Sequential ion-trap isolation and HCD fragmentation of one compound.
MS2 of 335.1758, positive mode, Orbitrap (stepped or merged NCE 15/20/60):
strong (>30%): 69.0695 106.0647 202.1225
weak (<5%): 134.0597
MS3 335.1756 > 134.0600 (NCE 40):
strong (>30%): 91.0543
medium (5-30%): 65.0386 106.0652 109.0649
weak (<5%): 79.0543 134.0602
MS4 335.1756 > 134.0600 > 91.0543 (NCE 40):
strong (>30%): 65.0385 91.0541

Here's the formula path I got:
C21H23N2O2+ -(C13H15NO)-> C8H8NO+ -(CHNO)-> C7H7+
ADDUCT: [M+H]+
FORMULA: C21H22N2O2
SMILES: c1cc(COc2ccc(CC#N)cc2)cc(NC(=O)C2CCCC2)c1
